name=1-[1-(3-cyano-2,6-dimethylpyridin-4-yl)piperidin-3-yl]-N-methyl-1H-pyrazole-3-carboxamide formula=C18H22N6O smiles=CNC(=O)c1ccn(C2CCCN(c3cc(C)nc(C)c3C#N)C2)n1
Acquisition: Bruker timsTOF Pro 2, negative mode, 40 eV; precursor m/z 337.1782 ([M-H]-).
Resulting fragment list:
146.072 100
124.052 51
67.031 32
105.047 14
197.082 4
